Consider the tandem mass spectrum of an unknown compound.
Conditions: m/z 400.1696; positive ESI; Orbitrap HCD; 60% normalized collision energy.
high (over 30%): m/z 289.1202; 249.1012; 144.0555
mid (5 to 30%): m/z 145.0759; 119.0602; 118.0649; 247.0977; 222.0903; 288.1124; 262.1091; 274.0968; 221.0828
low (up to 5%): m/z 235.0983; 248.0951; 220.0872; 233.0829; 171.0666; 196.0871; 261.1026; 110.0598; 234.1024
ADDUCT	[M+H]+
FORMULA	C22H18FN7
SMILES	c1cccc(F)c1NCc1nc(-c2ccc3ncnn3c2)c(-c2cccc(C)n2)[nH]1
NAME	vactosertib
